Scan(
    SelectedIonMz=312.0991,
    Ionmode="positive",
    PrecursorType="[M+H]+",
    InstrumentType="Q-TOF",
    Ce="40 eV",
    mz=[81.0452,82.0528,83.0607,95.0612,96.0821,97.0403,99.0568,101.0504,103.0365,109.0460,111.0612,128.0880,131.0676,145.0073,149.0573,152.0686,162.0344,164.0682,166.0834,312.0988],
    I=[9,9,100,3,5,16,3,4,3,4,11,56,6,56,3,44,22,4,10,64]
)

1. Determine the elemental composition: C11H16F3N3O2S
2. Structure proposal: Cn1nccc1S(=O)(=O)N1CCC(C(F)(F)F)C1(C)C
